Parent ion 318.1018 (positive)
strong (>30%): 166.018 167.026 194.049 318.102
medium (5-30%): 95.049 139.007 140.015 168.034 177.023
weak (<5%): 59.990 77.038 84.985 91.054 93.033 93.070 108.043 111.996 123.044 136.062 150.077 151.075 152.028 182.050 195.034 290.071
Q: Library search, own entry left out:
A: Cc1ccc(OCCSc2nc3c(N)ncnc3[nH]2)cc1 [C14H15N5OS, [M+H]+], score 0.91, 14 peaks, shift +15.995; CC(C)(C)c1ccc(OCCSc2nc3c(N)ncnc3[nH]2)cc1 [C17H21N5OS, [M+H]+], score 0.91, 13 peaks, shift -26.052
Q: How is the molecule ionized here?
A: [M+H]+
Q: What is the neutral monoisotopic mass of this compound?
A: 317.0946
Q: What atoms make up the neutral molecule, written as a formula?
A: C14H15N5O2S
Q: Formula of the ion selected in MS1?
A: C14H16N5O2S+
Q: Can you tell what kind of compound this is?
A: Organoheterocyclic compounds > Imidazopyrimidines
Q: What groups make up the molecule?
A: methoxy; thioether; benzene ring; imidazole; pyrimidine
Q: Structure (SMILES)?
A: COc1ccccc1OCCSc1nc2ncnc(N)c2[nH]1
Q: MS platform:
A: Orbitrap ID-X
Q: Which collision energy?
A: stepped or merged NCE 20/30/60
